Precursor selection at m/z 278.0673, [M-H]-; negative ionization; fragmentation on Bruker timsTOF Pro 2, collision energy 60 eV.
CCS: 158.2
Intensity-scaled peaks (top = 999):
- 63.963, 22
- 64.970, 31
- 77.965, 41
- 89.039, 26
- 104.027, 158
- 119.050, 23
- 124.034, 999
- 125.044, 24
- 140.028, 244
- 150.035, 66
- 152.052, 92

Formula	C11H15F2NO3S
Smiles	COc1ccc(S(=O)(=O)NCCCF)c(C)c1F
